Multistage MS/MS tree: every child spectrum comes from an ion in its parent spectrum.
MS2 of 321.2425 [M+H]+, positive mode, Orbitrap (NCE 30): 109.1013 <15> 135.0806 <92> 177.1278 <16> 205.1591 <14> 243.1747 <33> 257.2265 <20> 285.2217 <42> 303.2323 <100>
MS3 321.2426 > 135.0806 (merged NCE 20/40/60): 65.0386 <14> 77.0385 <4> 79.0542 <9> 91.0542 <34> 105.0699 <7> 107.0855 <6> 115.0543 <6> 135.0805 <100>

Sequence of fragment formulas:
C20H33O3+ -(C11H22O2)-> C9H11O+
Which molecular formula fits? C20H32O3
Any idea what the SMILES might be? CC1=CC(=O)CC2C1(C)CCC(C)C2(C)CCC(C)CC(=O)O
State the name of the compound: DITERPENE DERIV 329
Top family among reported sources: Asteraceae
